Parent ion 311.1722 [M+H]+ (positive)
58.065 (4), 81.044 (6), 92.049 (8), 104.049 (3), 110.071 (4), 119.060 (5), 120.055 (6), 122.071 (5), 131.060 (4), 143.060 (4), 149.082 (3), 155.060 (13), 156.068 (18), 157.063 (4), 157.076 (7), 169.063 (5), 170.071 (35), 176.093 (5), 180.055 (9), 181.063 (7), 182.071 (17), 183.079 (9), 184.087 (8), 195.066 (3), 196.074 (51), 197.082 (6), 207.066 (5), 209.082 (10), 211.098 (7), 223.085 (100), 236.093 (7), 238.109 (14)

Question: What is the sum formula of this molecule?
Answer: C15H18N8
Question: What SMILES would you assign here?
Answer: n1c(NC)ncc(-c2nnnn2-c2ccccc2)c1CN(C)C
Question: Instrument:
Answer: Orbitrap ID-X
Question: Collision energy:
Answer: NCE 60%
